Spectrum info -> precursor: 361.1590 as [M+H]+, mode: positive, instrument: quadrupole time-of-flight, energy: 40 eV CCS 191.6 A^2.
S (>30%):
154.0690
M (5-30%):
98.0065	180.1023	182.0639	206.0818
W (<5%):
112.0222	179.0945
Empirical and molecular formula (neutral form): C19H24N2O3S. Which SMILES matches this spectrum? COc1ccc2c(c1)N(C(=O)Cc1csc(C(C)(C)C)n1)CC(C)O2. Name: 2-(2-tert-butyl-1,3-thiazol-4-yl)-1-(6-methoxy-2-methyl-3,4-dihydro-2H-1,4-benzoxazin-4-yl)ethan-1-one.
